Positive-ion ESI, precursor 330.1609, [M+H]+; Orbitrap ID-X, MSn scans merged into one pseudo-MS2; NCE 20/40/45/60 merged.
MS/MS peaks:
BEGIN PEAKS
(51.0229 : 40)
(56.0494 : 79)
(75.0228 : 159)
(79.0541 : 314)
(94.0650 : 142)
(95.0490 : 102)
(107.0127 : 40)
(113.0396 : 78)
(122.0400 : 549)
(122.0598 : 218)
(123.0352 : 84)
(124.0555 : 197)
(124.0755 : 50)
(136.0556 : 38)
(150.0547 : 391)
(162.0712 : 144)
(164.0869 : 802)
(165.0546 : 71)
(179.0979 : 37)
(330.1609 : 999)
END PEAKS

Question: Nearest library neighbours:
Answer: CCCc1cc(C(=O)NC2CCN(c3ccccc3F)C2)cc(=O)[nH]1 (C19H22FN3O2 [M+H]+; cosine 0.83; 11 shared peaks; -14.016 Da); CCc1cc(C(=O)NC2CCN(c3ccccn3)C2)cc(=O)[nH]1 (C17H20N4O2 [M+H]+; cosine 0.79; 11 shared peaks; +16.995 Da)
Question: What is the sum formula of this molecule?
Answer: C18H20FN3O2
Question: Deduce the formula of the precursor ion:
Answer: C18H21FN3O2+
Question: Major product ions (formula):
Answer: 164.0869 C10H11FN+; 150.0547 C8H8NO2+; 122.0400 C7H5FN+
Question: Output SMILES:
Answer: CCc1cc(C(=O)NC2CCN(c3ccccc3F)C2)cc(=O)[nH]1
